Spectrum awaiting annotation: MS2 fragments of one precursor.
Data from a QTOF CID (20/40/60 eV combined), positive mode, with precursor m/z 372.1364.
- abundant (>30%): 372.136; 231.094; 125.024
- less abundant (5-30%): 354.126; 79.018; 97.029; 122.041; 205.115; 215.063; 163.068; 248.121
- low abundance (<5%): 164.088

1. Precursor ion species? [M+H]+
2. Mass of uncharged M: 371.1281
3. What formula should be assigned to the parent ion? C19H19FN3O4+
4. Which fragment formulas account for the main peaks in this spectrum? 354.126 C19H17FN3O3+; 231.094 C13H12FN2O+; 215.063 C12H8FN2O+; 205.115 C12H14FN2+; 97.029 C5H5O2+
5. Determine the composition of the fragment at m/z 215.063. C12H8FN2O+
6. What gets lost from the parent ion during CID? H2O (water) to 354.126
7. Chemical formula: C19H18FN3O4
8. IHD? 12
9. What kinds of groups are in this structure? carboxylic acid, amide, benzene ring, furan, pyrazole, aryl fluoride
10. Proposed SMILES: CC(C)c1c(C(=O)NCc2ccc(C(=O)O)o2)cnn1-c1ccc(F)cc1
